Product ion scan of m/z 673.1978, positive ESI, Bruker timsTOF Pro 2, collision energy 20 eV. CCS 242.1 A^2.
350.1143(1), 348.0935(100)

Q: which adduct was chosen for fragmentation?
[2M+Na]+
Exact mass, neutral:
325.1038
What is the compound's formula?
C15H14F3N3O2
